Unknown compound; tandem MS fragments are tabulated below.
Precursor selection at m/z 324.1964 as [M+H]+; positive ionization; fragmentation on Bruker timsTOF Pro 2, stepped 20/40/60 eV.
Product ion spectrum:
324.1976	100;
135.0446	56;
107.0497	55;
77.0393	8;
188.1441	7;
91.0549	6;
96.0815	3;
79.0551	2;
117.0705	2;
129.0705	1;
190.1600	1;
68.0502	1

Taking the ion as [M+H]+, the neutral mass is 324.1964 - 1.0073 = 323.1891 Da.
22 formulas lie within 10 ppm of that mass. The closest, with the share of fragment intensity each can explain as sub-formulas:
C18H26FNO3 -1.7 ppm, 100%
C21H25NO2 +1.8 ppm, 100%
C18H29NO2S -8.6 ppm, 100%
Equal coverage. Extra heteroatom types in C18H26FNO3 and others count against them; C21H25NO2 stands (+1.8 ppm, RDBE 10).
Peak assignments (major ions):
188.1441 C13H18N+, loss of C8H8O2
135.0446 C8H7O2+, loss of C13H19N
107.0497 C7H7O+, loss of C14H19NO
91.0549 C7H7+, loss of C14H19NO2; benzyl/tropylium
77.0393 C6H5+, loss of C15H21NO2; phenyl
Structure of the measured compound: 4-[(3-ethyl-4-phenylpiperidin-1-yl)methyl]benzoic acid, C21H25NO2, N1(Cc2ccc(C(=O)O)cc2)CCC(c2ccccc2)C(CC)C1.
